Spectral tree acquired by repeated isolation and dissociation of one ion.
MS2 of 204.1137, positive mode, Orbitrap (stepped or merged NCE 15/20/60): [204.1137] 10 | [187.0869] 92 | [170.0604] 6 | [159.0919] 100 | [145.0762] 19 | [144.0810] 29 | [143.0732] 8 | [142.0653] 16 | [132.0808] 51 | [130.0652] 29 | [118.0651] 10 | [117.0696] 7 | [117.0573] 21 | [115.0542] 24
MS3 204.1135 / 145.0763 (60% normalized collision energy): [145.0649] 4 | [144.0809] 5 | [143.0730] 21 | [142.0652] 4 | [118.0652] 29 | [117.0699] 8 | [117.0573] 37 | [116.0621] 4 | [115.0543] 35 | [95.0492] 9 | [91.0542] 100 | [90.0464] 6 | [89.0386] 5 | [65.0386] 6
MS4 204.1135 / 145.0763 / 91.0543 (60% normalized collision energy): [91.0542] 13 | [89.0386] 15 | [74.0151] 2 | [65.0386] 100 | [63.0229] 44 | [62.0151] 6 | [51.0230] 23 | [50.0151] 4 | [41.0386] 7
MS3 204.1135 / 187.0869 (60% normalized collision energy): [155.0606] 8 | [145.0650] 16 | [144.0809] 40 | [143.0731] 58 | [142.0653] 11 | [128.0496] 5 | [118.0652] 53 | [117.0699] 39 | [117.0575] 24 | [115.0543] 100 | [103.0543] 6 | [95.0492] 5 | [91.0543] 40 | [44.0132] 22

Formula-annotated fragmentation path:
C11H14N3O+, minus C2H5NO gives C9H9N2+, minus C2H2N2 gives C7H7+
C11H14N3O+, minus H3N gives C11H11N2O+
{"adduct": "[M+H]+", "formula": "C11H13N3O", "smiles": "NC(=O)C(N)Cc1c[nH]c2ccccc12", "name": "L-Tryptophanamide"}
